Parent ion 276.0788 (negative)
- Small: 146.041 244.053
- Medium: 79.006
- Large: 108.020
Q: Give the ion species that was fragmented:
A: [M-H]-
Q: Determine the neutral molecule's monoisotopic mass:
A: 277.0863
Q: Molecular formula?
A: C13H12FN3O3
Q: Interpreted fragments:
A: 244.053 C12H7FN3O2-; 108.020 C4H2N3O-; 79.006 C4HNO-
Q: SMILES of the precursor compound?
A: COC(=O)c1n[nH]cc1NC(=O)Cc1cccc(F)c1
Q: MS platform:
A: Bruker timsTOF Pro 2
Q: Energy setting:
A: 40 eV
Q: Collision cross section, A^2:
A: 164.2
